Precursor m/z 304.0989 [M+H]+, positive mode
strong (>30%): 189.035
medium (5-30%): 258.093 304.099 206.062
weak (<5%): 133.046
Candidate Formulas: C16H14FNO4 (+3.1 ppm), C10H16F3NO6 (-4.4 ppm), C19H13NO3 (+6.9 ppm); 48 CHNOPSFCl formulas within 10 ppm
Formula: C16H14FNO4
Groups: carboxylic acid; amide; benzene ring; furan; aryl fluoride
Smiles: O=C(NC(C(=O)O)C1CC1)c1ccc(-c2ccc(F)cc2)o1
Instrument: Bruker timsTOF Pro 2
Collision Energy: 20 eV
Ccs: 170.0
